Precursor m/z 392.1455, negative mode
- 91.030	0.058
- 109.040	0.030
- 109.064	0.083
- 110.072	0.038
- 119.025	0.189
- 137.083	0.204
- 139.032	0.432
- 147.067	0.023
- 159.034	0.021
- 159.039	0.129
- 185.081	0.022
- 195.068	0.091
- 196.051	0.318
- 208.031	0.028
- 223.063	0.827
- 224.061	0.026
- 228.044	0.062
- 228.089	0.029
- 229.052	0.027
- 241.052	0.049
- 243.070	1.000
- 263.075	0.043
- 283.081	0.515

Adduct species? [M-H]-
Which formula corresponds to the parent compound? C17H18F3N7O
Fragment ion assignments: 283.081 C12H10F3N4O-, 243.070 C12H8FN4O-, 196.051 C11H6N3O-
Write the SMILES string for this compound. CCc1nc(CN2CCC(c3nc(-c4ccncc4)no3)(C(F)(F)F)C2)n[nH]1
MS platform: Bruker timsTOF Pro 2
Collision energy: 40 eV
CCS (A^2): 183.3
